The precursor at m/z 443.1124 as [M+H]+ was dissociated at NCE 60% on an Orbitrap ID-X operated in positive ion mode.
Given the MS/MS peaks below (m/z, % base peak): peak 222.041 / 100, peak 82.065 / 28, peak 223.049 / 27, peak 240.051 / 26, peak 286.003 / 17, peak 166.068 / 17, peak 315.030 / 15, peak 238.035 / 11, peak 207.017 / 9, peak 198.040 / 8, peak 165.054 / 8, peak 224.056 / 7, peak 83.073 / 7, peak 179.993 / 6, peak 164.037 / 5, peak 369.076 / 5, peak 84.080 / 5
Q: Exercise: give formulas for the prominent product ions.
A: 315.030 C12H15N2O2S3+, 286.003 C11H12NO2S3+, 224.056 C11H14NS2+, 223.049 C11H13NS2+, 222.041 C11H12NS2+, 207.017 C10H9NS2+, 83.073 C5H9N+, 82.065 C5H8N+
Q: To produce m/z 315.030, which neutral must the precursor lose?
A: C7H12O2
Q: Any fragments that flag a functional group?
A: 84.080 = tetrahydropyridinium (piperidine type)
Q: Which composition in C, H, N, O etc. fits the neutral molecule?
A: C19H26N2O4S3
Q: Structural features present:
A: ester; sulfonamide; piperidine; thiophene; thiazole
Q: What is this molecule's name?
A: ETHYL 1-{[4-(4-TERT-BUTYL-1,3-THIAZOL-2-YL)THIOPHEN-2-YL]SULFONYL}PIPERIDINE-4-CARBOXYLATE
Q: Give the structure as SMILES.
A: CCOC(=O)C1CCN(S(=O)(=O)c2cc(-c3nc(C(C)(C)C)cs3)cs2)CC1
